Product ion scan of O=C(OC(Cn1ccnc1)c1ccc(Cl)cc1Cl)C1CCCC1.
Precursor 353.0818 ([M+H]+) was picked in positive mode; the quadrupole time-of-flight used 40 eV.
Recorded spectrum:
• 69.0700 100 C5H9+
• 97.0650 12 C6H9O+
• 136.0073 3 C8H5Cl+
• 170.9761 11 C8H5Cl2+
• 203.0371 6 C11H8ClN2+
• 239.0139 16 C11H9Cl2N2+
